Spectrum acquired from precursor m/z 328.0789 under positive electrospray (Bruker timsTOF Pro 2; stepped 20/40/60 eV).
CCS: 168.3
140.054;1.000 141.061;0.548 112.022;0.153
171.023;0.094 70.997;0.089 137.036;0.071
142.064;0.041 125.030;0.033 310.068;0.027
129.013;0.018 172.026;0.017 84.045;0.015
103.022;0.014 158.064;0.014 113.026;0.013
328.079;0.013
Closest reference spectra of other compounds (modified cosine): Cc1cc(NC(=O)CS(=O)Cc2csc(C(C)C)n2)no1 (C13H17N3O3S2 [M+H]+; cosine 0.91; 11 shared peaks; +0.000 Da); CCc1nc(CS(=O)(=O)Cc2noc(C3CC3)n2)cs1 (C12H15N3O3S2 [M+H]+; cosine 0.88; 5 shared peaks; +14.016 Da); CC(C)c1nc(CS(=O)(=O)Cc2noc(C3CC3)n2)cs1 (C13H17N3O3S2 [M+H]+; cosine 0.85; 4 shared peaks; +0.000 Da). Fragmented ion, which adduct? [M+H]+. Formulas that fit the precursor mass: C21H13NOS (-0.5 ppm), C13H17N3O3S2 (+1.5 ppm), C8H12F3N7O2S (-2.8 ppm), C8H9F4N7O3 (+4.0 ppm), C7H17ClF3N5O2S (-8.4 ppm); 73 CHNOPSFCl formulas within 10 ppm. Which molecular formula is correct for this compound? C13H17N3O3S2. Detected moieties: amide; thiazole. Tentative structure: CCCc1nc(CS(=O)CC(=O)Nc2cc(C)on2)cs1.
